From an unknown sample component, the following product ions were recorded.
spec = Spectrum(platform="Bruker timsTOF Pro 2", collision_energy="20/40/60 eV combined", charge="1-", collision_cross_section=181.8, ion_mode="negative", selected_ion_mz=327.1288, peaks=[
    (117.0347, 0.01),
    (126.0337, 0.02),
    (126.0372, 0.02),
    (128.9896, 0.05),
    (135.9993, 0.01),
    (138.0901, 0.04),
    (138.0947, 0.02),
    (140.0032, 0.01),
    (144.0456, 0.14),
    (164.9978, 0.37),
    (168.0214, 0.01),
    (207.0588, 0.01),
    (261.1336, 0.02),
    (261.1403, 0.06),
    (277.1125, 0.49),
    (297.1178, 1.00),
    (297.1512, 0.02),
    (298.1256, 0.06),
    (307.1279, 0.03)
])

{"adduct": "[M-H]-", "formula": "C16H22ClFN2O2", "smiles": "CN1CCC(CC(=O)NC(CO)c2cccc(Cl)c2F)CC1"}
